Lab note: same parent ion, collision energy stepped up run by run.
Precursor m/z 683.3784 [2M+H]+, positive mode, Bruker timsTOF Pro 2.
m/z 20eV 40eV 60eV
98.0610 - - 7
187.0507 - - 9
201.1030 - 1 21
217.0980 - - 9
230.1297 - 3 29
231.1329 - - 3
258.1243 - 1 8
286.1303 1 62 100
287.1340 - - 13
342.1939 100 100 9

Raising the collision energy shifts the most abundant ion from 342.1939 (C18H24N5O2+) to 286.1303 (C14H16N5O2+).
1. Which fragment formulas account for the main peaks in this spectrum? 342.1939 C18H24N5O2+; 286.1303 C14H16N5O2+; 201.1030 C12H13N2O+
2. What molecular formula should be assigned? C18H23N5O2
3. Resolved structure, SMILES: CC(C)(C)n1cc(C(=O)Nc2ccc(C(=O)N3CCCC3)cc2)nn1
